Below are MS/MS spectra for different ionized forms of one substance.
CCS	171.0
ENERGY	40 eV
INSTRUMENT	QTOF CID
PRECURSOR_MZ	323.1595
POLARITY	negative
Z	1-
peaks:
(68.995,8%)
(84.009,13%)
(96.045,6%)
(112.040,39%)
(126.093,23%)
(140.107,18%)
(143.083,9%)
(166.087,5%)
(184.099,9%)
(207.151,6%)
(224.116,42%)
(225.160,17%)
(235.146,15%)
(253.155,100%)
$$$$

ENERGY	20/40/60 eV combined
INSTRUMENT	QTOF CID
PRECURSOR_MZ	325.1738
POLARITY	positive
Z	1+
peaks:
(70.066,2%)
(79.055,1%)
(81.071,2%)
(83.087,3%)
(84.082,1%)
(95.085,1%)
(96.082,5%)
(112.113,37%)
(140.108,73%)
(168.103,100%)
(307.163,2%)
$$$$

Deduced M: 324.1668 from 323.1595 as [M-H]-; 324.1665 from 325.1738 as [M+H]+.
1. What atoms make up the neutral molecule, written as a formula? C14H23F3N2O3
2. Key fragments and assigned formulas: from the [M+H]+ precursor, 140.108 C8H14NO+; 112.113 C7H14N+; 96.082 C6H10N+
3. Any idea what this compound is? 2-(2-oxoazocan-1-yl)-N-(1,1,1-trifluoro-2-hydroxypentan-3-yl)acetamide
4. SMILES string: CCC(NC(=O)CN1CCCCCCC1=O)C(O)C(F)(F)F
